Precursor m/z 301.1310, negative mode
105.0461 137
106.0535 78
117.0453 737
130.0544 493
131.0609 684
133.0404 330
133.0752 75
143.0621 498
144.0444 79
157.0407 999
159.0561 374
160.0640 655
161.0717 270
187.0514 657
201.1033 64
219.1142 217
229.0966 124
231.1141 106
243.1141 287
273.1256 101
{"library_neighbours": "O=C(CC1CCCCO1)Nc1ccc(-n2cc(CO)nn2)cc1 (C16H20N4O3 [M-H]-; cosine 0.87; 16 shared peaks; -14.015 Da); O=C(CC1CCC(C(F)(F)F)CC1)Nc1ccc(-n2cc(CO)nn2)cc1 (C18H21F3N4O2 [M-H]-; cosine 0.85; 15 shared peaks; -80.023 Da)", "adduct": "[M-H]-", "candidate_formulas": "C15H18N4O3 (+1.3 ppm), C11H23FO8 (+1.9 ppm), C11H22F3N2O2P (+3.9 ppm), C14H22O7 (+5.7 ppm), C10H24F2N4S2 (-9.2 ppm); 33 CHNOPSFCl formulas within 10 ppm", "formula": "C15H18N4O3", "smiles": "O=C(CC1CCCO1)Nc1ccc(-n2cc(CO)nn2)cc1", "name": "N-{4-[4-(hydroxymethyl)-1H-1,2,3-triazol-1-yl]phenyl}-2-(oxolan-2-yl)acetamide", "instrument": "Bruker timsTOF Pro 2", "collision_energy": "40 eV", "ccs": "180.5"}
